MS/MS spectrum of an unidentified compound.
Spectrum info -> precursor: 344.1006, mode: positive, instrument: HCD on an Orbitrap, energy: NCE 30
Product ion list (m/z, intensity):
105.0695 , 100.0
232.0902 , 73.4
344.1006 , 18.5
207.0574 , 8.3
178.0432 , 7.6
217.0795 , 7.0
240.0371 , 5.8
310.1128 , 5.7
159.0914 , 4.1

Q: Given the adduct [M+H]+, what is the neutral mass? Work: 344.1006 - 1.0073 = 343.0933 Da.
Of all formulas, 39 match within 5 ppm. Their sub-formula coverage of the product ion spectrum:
C13H18FN5OS2 -1.0 ppm, 100%
C16H17N5S2 +2.3 ppm, 100%
C15H19ClFN3OS +3.5 ppm, 100%
Candidate C16H17N5S2 preferred (+2.3 ppm, RDBE 11); candidates such as C13H18FN5OS2 achieve the same coverage only with more heteroatom kinds.
Candidate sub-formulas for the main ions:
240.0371 C8H10N5S2+, loss of C8H8
232.0902 C12H14N3S+, loss of C4H4N2S
217.0795 C12H13N2S+, loss of C4H5N3S
207.0574 C8H9N5S+, loss of C8H9S
105.0695 C8H9+, loss of C8H9N5S2
Matched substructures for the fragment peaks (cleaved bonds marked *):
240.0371 *n1c(CSc2ncccn2)nnc1SC
232.0902 *Cc1nnc(SC)n1CCc1ccccc1
207.0574 *Cn1c(*)nnc1CSc1ncccn1
105.0695 *CCc1ccccc1
Result: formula C16H17N5S2, SMILES CSc1nnc(CSc2ncccn2)n1CCc1ccccc1
